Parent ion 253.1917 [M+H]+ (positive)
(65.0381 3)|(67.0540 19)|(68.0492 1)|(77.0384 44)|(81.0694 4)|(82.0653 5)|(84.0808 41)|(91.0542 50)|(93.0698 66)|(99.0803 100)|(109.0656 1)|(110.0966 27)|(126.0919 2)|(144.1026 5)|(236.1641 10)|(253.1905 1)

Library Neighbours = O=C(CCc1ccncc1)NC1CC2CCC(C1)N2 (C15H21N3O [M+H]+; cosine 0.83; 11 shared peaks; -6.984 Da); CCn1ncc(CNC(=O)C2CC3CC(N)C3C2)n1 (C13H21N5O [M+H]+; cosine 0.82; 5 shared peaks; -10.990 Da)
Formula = C14H24N2O2
Fragments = 99.0803 C6H11O+; 93.0698 C7H9+; 91.0542 C7H7+
Smiles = CC1CC(C)C(C(=O)NC2CC3CCC(C2)N3)O1
Instrument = Bruker timsTOF Pro 2
Collision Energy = 40 eV
Ccs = 166.2
